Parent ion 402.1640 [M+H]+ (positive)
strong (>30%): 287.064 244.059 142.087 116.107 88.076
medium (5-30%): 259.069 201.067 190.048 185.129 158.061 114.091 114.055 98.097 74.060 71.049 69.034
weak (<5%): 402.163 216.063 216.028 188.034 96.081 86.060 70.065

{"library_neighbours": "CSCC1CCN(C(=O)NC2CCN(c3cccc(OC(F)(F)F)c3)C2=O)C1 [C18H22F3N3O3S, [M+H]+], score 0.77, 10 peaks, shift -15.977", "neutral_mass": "401.1562", "formula": "C18H22F3N3O4", "fragments": "287.064 C12H10F3N2O3+; 244.059 C11H9F3NO2+; 142.087 C7H12NO2+; 116.107 C6H14NO+; 88.076 C4H10NO+", "rdbe": "8", "groups": "lactam, urea, benzene ring, trifluoromethyl", "name": "3-ethyl-1-{2-oxo-1-[3-(trifluoromethoxy)phenyl]pyrrolidin-3-yl}-3-(oxolan-3-yl)urea", "smiles": "CCN(C(=O)NC1CCN(c2cccc(OC(F)(F)F)c2)C1=O)C1CCOC1", "instrument": "Bruker timsTOF Pro 2", "collision_energy": "40 eV", "ccs": "192.3"}
